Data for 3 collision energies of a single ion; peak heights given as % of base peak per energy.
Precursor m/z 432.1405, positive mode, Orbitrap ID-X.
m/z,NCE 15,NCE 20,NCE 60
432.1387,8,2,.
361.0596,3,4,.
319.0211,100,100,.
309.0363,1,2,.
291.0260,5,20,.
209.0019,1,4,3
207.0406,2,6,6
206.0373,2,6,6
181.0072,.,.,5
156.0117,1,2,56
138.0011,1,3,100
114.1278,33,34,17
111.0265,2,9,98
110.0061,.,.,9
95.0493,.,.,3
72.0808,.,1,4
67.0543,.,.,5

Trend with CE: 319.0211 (C14H11N2O3S2+) dominant early, 138.0011 (C6H4NOS+) dominant late.
ADDUCT: [M]+
FRAGMENTS: 319.0211 C14H11N2O3S2+; 156.0117 C6H6NO2S+; 138.0011 C6H4NOS+; 114.1278 C7H16N+; 111.0265 C6H7S+
FORMULA: C21H26N3O3S2+
SMILES: CCC1CCCCN1C(=O)C[N+]1=C2C=CSC2C(=O)N(CCc2cccs2)C1=O
